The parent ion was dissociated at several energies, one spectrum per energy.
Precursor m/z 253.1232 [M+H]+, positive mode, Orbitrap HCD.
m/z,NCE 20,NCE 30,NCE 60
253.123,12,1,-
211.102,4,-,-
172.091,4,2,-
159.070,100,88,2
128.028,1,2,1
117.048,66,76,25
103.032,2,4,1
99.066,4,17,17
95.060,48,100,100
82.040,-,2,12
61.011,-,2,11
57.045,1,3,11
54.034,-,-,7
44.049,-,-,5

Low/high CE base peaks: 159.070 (C5H11N4S+) / 95.060 (C5H7N2+).
Q: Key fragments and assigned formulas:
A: 159.070 C5H11N4S+; 117.048 C4H9N2S+; 99.066 C3H7N4+; 95.060 C5H7N2+; 82.040 C3H4N3+; 61.011 C2H5S+; 57.045 C2H5N2+
Q: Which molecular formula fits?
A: C10H16N6S
Q: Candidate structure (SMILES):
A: CN=C(NC#N)NCCSCc1nc[nH]c1C
Q: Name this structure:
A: cimetidine
